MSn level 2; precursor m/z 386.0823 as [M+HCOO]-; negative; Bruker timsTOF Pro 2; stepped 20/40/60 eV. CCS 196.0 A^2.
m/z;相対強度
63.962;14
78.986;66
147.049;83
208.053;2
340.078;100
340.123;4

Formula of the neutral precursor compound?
C16H20ClNO3S
What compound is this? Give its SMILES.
O=C(CS(=O)(=O)C1CCCC1)NC1CCc2cc(Cl)ccc21
